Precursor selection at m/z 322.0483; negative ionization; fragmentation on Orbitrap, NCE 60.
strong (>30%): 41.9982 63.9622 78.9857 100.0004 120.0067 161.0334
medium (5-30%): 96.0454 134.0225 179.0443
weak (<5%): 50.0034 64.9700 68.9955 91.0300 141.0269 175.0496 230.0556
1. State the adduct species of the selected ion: [M-H]-
2. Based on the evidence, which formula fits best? C11H12F3N3O3S
3. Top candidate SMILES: Cc1nc(C(=O)NC2CCS(=O)(=O)C2)cc(C(F)(F)F)n1
